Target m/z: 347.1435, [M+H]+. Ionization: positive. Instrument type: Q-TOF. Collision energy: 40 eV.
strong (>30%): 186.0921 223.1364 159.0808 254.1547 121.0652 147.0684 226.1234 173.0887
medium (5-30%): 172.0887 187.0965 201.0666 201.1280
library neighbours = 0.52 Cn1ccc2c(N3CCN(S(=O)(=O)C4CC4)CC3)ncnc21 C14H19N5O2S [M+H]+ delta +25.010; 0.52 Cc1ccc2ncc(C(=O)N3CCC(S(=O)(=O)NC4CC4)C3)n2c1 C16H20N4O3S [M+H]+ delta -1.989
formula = C18H22N2O3S
smiles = COc1ccc(C2(c3nc(CS(C)=O)no3)CC3(CCC3)C2)cc1
